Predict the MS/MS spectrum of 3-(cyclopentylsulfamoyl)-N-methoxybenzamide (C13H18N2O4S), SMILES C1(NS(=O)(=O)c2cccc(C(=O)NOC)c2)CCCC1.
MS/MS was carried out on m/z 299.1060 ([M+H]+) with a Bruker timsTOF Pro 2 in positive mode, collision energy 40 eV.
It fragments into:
DOMINANT [30-100%]	75.0226, 90.0340, 104.0259, 108.0438, 109.0291, 118.0290, 119.0370, 150.0533, 184.0071
INTERMEDIATE [5-30%]	76.0311, 77.0378, 77.0404, 80.0508, 91.0425, 92.0493, 103.0183, 105.0334, 130.0624, 138.9865, 150.0593
